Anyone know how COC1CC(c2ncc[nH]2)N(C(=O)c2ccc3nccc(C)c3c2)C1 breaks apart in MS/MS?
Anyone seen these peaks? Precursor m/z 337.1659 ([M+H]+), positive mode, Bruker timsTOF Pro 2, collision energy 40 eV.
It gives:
[
115.0549/0.06
119.0610/0.53
142.0658/0.29
162.0556/0.03
170.0609/1.00
187.0872/0.02
211.0866/0.02
]
CCS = 184.6
